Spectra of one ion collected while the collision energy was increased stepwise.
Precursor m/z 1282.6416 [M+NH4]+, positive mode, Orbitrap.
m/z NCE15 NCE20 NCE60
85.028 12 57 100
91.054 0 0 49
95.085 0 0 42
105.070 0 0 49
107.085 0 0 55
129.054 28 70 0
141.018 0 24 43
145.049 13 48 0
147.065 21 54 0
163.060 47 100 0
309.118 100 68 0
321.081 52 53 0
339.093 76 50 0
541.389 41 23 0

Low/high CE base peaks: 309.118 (C12H21O9+) / 85.028 (C4H5O2+).
{"fragments": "541.389 C34H53O5+; 339.093 C12H19O11+; 321.081 C12H17O10+; 309.118 C12H21O9+; 163.060 C6H11O5+; 147.065 C6H11O4+; 145.049 C6H9O4+; 141.018 C6H5O4+", "formula": "C60H96O28", "class": "Prenol lipids / Terpene glycosides", "smiles": "CC(=O)OC1C(OC(=O)C(C)C)C2(CO)C(CC1(C)C)C1=CCC3C4(C)CCC(OC5OC(C)C(OC6OC(C(=O)O)C(O)C(OC7OC(CO)C(O)C(O)C7OC7OC(CO)C(O)C(O)C7O)C6O)C(O)C5O)C(C)(C)C4CCC3(C)C1(C)C(O)C2O"}
